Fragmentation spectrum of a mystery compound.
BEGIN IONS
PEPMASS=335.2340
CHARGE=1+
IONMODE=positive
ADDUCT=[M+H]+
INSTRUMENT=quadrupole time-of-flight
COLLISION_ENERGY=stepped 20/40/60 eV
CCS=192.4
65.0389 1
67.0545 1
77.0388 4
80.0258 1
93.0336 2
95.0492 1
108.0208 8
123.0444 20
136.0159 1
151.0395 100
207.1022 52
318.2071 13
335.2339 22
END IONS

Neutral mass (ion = [M+H]+): 335.2340 - 1.0073 = 334.2267 Da.
16 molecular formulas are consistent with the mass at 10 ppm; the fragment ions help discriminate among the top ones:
C12H30N8OS +1.2 ppm, 34%
C19H30N2O3 +3.2 ppm, 100%
C17H32F2N2S +3.9 ppm, 82%
Unlike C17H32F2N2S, C19H30N2O3 can explain m/z 123.0444, namely as C7H7O2+.
Preferred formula C19H30N2O3 -- +3.2 ppm, RDBE 6, strongest fragment support.
Peak-by-peak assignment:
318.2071 C19H28NO3+, loss of ammonia (H3N)
207.1022 C12H15O3+, loss of C7H16N2
151.0395 C8H7O3+, loss of C11H24N2
123.0444 C7H7O2+, loss of C12H24N2O
77.0388 C6H5+, loss of C13H26N2O3; phenyl
Hence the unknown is COc1cc(C(=O)N2CCCC(C(C)N)C2)ccc1OCC(C)C, corresponding to C19H30N2O3.
